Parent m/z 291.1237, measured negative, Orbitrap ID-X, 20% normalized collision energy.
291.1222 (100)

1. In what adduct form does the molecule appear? [M-H]-
2. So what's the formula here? C16H20O5
